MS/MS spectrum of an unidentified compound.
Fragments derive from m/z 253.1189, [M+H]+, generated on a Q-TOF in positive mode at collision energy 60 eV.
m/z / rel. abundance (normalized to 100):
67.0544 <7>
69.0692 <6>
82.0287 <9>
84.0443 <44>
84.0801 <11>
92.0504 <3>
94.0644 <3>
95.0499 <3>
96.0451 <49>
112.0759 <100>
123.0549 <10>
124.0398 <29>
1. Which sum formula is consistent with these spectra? C12H16N2O4
2. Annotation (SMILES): C1(C(=O)O)CCC(NC(=O)Cc2cc(C)on2)C1
